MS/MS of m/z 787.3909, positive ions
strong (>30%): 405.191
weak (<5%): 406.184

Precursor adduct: [2M+Na]+
Based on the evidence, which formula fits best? C21H26N4O3
Which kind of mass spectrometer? Bruker timsTOF Pro 2
Collision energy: 20 eV
CCS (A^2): 268.6
